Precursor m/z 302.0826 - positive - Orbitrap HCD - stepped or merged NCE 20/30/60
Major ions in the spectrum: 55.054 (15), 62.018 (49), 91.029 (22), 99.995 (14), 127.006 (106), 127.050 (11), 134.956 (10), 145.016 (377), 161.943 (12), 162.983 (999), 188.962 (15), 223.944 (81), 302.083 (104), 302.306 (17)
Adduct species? [M+H]+. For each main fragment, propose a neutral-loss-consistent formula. 162.983 C5H5Cl2N2+; 127.006 C5H4ClN2+. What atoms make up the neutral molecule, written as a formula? C13H17Cl2N3O. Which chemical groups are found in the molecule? urea; pyridine; aryl chloride. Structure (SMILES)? C1CCCCC(NC(=O)Nc2cc(Cl)nc(Cl)c2)C1.
